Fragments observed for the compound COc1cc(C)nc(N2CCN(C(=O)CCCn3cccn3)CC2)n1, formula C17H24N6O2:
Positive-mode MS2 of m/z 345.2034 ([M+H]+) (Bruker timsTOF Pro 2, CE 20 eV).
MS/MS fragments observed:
mass: [137.0715,192.1140,193.1098,277.1662,345.2038]
y: [40.6,10.5,10.2,100.0,45.3]
assignment: ["C7H9N2O+","C10H14N3O+","C9H13N4O+","C14H21N4O2+","C17H25N6O2+"]
CCS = 175.8
